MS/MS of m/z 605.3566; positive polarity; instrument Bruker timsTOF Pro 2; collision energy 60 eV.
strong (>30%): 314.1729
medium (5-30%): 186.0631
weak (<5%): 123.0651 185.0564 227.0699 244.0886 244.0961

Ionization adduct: [2M+Na]+
Calculate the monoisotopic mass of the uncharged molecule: 291.1834
Provide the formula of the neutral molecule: C17H25NO3
What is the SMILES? CCC(C)(C)NC(=O)COc1cccc2c1OC(C)(C)C2
